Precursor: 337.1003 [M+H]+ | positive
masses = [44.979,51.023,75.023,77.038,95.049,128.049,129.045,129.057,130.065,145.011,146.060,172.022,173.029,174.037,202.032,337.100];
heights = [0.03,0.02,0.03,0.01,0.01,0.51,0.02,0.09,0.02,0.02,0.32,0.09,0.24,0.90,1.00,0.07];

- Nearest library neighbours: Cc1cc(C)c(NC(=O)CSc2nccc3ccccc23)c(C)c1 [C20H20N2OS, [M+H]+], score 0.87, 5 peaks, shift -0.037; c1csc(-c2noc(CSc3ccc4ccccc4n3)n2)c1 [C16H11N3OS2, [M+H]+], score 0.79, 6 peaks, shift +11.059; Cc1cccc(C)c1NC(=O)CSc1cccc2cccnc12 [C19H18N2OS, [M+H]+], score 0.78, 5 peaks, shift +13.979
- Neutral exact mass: 336.0932
- Empirical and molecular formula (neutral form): C19H16N2O2S
- Formula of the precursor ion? C19H17N2O2S+
- Major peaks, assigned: 202.032 C11H8NOS+; 174.037 C10H8NS+; 173.029 C10H7NS+; 146.060 C9H8NO+; 128.049 C9H6N+
- Resolved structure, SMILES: CC(=O)c1ccc(NC(=O)CSc2nccc3ccccc23)cc1
- Instrument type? Orbitrap ID-X, MSn scans merged into one pseudo-MS2
- Which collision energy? NCE 15/20/40/60 merged
